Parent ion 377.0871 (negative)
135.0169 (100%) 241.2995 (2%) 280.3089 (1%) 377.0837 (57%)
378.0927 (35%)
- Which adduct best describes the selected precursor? [M-H]-
- What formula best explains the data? C17H13F3N4O3
- Substructures: amide; benzene ring; furan; pyrazole; trifluoromethyl
- Putative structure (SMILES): n1c(C(F)(F)F)ccn1-c1cccc(C(=O)NCc2ccc(C(N)=O)o2)c1
- State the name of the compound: 5-[({3-[3-(trifluoromethyl)-1H-pyrazol-1-yl]phenyl}formamido)methyl]furan-2-carboxamide
- Which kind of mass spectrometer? Bruker timsTOF Pro 2
- Energy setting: stepped 20/40/60 eV
- Collision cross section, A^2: 205.8
